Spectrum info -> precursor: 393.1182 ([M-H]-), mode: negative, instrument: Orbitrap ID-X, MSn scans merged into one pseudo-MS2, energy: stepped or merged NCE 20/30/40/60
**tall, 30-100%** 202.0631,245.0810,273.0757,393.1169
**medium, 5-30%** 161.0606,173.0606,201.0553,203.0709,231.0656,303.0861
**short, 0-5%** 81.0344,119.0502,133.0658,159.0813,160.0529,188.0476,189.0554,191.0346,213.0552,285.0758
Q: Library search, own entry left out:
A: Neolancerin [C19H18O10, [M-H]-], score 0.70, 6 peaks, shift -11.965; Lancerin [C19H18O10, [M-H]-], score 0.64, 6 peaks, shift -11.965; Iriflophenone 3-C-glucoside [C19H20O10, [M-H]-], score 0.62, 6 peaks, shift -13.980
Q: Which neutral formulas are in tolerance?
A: C19H22O9 (-2.3 ppm), C20H26O4S2 (-4.5 ppm), C18H20ClF5N2 (+5.0 ppm); 84 CHNOPSFCl formulas within 5 ppm
Q: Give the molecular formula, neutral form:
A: C19H22O9
Q: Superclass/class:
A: Organic oxygen compounds > Organooxygen compounds > Carbohydrates and carbohydrate conjugates
Q: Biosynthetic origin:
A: Polyketides; Chromanes
Q: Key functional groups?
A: ketone; phenol; alcohol; benzene ring
Q: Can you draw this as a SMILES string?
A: CC(=O)Cc1cc(=O)c2c(C)cc(O)c(C3OC(CO)C(O)C(O)C3O)c2o1
Q: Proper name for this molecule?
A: Aloeresin B
Q: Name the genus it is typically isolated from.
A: Aloe
